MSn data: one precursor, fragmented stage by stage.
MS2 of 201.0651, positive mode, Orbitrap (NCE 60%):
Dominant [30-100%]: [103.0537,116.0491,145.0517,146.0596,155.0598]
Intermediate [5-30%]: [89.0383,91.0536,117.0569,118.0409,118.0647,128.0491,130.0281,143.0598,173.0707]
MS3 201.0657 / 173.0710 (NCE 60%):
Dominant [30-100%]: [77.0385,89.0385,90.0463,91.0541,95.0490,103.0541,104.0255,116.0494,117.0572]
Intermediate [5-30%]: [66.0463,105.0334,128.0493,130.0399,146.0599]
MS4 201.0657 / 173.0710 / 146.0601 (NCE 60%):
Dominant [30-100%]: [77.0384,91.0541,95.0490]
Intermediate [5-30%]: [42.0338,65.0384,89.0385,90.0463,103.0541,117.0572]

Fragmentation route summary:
C11H9N2O2+, minus CO gives C10H9N2O+, minus CHN gives C9H8NO+
Adduct: [M+H-H2O]+
Formula: C11H10N2O3
Smiles: Cc1nn(CC(=O)O)c(=O)c2ccccc12
